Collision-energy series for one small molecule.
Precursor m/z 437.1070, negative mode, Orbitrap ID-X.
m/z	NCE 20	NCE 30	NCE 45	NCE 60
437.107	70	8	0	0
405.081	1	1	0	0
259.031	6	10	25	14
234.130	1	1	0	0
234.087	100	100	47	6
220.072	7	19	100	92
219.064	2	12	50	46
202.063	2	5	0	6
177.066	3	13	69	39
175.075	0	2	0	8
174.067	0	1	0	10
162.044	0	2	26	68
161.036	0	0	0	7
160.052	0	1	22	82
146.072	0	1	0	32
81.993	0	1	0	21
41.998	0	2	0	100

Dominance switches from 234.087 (C11H12N3O3-) to 41.998 (CNO-) across the collision energy range.
{"adduct": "[M-H]-", "fragments": "234.087 C11H12N3O3-, 220.072 C10H10N3O3-, 174.067 C9H8N3O-, 160.052 C8H6N3O-, 146.072 C8H8N3-, 41.998 CNO-", "formula": "C19H17F3N4O5", "smiles": "COc1c(C)cnc2c1c(=O)n(CC(=O)Nc1ccc(OC(F)(F)F)cc1)c(=O)n2C"}
